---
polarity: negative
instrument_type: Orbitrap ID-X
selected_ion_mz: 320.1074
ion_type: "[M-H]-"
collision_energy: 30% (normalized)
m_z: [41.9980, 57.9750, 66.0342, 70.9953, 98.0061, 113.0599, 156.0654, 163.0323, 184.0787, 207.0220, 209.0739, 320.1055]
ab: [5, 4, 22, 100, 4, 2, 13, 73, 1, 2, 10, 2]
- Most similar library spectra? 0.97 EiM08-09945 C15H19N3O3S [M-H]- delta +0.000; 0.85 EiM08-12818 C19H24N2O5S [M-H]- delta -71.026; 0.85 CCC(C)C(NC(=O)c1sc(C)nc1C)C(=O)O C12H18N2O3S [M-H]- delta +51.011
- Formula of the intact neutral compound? C15H19N3O3S
- Major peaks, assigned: 41.9980 CNO-
- Identify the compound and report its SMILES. CCC(C)C(NC(=O)c1sc(-n2cccc2)nc1C)C(=O)O
- Title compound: EiM08-09946
